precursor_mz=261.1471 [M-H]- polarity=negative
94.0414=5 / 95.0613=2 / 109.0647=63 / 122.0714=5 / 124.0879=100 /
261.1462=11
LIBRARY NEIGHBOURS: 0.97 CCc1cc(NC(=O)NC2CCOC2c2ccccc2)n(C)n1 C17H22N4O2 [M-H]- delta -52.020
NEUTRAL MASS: 262.1542
FORMULA: C12H18N6O
PRECURSOR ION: C12H17N6O-
FRAGMENTS: 124.0879 C6H10N3-; 122.0714 C6H8N3-; 94.0414 C4H4N3-
SMILES: CCc1cc(NC(=O)NCc2c[nH]nc2C)n(C)n1
INSTRUMENT: Bruker timsTOF Pro 2
COLLISION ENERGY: 20/40/60 eV combined
CCS: 180.3
